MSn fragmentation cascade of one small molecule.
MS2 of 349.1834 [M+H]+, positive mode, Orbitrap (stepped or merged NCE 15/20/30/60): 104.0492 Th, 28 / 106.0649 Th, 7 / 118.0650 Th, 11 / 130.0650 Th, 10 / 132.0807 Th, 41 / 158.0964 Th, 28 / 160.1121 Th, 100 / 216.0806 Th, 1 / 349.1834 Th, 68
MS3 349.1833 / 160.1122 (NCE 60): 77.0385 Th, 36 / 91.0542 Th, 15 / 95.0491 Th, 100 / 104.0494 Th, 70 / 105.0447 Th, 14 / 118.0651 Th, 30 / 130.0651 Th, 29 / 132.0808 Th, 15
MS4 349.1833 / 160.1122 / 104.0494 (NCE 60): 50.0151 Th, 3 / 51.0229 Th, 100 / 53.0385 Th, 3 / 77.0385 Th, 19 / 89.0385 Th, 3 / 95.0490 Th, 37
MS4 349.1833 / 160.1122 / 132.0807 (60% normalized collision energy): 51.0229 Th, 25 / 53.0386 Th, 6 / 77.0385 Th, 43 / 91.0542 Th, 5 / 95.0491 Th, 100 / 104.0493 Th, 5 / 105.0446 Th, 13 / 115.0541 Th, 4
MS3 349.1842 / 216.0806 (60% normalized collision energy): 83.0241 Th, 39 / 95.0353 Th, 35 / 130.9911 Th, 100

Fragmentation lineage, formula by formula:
C18H23F2N4O+, minus C7H9F2N3O gives C11H14N+, minus C4H8 gives C7H6N+
C18H23F2N4O+, minus C7H9F2N3O gives C11H14N+, minus C2H4 gives C9H10N+
Determine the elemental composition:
C18H22F2N4O
SMILES:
CN(C(=O)c1ccnn1CC(F)F)C1CCCN(c2ccccc2)C1
Q: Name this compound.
1-(2,2-difluoroethyl)-N-methyl-N-(1-phenylpiperidin-3-yl)-1H-pyrazole-5-carboxamide
